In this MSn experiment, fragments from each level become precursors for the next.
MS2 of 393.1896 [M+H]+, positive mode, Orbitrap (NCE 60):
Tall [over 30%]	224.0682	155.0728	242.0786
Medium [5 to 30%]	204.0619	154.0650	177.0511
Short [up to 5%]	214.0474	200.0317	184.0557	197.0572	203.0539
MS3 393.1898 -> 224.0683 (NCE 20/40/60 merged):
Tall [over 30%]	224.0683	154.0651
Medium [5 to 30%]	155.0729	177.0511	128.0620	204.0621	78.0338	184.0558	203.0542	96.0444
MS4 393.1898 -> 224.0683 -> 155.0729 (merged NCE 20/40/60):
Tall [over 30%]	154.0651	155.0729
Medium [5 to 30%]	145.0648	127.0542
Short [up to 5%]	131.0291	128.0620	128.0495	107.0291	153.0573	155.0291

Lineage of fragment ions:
C20H24F3N4O+ -(C8H15N3O)-> C12H9F3N+ -(CF3)-> C11H9N+
Question: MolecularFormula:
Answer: C20H23F3N4O
Question: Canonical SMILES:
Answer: O=C(c1ccc(C(F)(F)F)cc1N1CCCC1)N1CCC(c2cn[nH]c2)CC1
